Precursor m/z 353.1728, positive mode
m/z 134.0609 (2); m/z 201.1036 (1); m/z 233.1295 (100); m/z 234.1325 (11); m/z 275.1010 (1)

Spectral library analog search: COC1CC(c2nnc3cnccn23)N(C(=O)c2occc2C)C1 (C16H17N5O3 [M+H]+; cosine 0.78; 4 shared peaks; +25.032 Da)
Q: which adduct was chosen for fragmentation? [M+H]+
What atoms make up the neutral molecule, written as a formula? C18H20N6O2
Give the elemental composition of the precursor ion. C18H21N6O2+
Count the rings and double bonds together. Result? 12
Structural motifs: amide; methoxy; tertiary amine; benzene ring; pyrrolidine
What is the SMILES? COC1CC(c2nnc3cnccn23)N(Cc2ccc(C(N)=O)cc2)C1
Any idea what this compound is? 4-{[(2S,4R)-4-methoxy-2-{[1,2,4]triazolo[4,3-a]pyrazin-3-yl}pyrrolidin-1-yl]methyl}benzamide
Instrument: Bruker timsTOF Pro 2
Energy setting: 20 eV
Collision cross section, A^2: 174.1
